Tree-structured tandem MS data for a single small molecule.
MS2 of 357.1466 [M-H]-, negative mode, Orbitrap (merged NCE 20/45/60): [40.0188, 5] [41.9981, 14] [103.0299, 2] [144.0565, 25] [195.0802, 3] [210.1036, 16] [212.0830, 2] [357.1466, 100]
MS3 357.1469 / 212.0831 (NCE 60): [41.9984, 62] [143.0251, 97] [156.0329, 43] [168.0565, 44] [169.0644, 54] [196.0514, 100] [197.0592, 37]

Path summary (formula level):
C20H17N6O-, minus C8H7N3 gives C12H10N3O-
{"formula": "C20H18N6O", "smiles": "Cc1ncn(-c2ccc(NC(=O)c3cc(-c4ccccn4)n[nH]3)cc2)c1C"}
